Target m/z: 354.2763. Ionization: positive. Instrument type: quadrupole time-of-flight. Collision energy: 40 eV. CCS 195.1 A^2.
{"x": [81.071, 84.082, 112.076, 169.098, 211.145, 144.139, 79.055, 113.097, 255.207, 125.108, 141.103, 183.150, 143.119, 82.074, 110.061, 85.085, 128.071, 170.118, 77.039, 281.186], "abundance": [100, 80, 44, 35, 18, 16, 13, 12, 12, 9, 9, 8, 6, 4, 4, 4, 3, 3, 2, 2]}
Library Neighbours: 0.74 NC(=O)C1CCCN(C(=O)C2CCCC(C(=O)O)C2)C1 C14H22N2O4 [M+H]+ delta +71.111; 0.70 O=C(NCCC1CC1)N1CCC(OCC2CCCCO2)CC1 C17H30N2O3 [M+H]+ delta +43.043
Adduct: [M+H]+
Neutral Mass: 353.2678
Candidate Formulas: C19H35N3O3 (+3.3 ppm), C19H35F4N (-4.4 ppm), C12H32FN9O2 (+7.7 ppm); 13 CHNOPSFCl formulas within 10 ppm
Formula: C19H35N3O3
Smiles: COC1CCC(N(C)C(=O)C2CCCN(C(=O)NCC(C)C)C2)CC1
